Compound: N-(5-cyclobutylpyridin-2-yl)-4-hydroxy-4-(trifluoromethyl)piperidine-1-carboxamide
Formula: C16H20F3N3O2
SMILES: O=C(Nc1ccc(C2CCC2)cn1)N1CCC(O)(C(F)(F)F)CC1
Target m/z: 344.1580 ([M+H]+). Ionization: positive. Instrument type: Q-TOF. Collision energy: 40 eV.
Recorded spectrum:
{"mass_to_charge": [104.050,132.063,147.056,152.069,170.080,175.087,196.059], "RelativeIntensity": [5,4,79,11,22,100,3]}
Collision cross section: 181.2
